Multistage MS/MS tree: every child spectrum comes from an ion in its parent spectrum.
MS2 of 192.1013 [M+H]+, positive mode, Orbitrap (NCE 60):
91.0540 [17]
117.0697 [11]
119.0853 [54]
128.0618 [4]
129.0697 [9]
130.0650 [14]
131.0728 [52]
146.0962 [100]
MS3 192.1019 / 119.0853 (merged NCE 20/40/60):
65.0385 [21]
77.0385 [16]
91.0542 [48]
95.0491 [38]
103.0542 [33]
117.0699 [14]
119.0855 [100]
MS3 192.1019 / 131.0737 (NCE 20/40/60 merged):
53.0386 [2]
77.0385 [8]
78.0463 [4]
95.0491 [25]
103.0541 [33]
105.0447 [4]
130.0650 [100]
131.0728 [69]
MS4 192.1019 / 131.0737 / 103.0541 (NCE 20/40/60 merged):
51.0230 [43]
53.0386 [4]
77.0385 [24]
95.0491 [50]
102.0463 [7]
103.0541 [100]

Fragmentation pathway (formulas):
C11H14NO2+, minus C2H3NO2 gives C9H11+
C11H14NO2+, minus C2H5O2 gives C9H9N+, minus CH2N gives C8H7+
Formula	C11H13NO2
Name	5-methyl-1,2,3,4-tetrahydroisoquinoline-1-carboxylic acid
Smiles	c1cc(C)c2c(c1)C(C(=O)O)NCC2
